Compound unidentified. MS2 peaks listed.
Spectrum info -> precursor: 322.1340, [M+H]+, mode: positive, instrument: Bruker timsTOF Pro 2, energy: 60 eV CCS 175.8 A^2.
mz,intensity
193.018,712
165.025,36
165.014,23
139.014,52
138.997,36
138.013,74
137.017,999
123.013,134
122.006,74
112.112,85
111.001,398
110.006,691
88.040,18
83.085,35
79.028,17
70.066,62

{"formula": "C14H19N5O2S", "groups": "alcohol; urea; piperidine; pyrazole; thiazole", "smiles": "CCC1(O)CCN(C(=O)Nc2c[nH]nc2-c2nccs2)CC1", "name": "4-ethyl-4-hydroxy-N-[3-(1,3-thiazol-2-yl)-1H-pyrazol-4-yl]piperidine-1-carboxamide"}
